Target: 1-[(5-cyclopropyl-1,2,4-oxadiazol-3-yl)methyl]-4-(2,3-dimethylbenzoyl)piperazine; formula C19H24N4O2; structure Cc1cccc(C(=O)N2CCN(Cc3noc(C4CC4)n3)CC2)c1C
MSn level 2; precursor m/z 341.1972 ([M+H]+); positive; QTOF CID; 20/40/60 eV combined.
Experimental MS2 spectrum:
133.066	100
105.070	47
231.150	39
341.198	12
79.055	6
103.054	6
77.039	5
Ion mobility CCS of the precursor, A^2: 191.6
